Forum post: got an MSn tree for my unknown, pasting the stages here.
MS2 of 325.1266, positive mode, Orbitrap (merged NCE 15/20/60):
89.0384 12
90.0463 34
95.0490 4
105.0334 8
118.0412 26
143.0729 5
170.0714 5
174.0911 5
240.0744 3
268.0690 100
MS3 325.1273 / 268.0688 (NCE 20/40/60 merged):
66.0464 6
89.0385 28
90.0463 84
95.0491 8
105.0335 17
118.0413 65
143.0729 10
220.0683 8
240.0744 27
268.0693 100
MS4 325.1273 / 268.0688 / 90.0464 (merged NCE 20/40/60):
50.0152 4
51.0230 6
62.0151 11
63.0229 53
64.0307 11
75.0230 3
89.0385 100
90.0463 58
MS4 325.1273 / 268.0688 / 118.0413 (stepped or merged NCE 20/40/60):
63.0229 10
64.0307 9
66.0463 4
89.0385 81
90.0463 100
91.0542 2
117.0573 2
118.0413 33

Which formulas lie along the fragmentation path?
C15H16F3N4O+, minus C3H7N gives C12H9F3N3O+
Adduct:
[M+H]+
What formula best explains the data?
C15H15F3N4O
Proposed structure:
Nc1cn(Cc2ccc(C(=O)NC3CC3)cc2)nc1C(F)(F)F
